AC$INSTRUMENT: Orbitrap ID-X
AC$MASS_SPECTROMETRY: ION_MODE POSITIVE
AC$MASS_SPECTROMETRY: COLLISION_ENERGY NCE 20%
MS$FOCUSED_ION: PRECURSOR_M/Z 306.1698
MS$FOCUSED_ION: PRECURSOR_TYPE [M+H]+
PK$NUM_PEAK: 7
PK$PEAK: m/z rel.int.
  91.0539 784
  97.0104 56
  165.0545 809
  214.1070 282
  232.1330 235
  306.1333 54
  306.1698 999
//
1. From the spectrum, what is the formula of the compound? C17H23NO4
2. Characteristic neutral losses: C7H8 (toluene) to 214.1070
3. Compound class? Organic acids and derivatives / Carboxylic acids and derivatives
4. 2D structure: CCOC(=O)C1CCC(C(=O)OCC)N1Cc1ccccc1
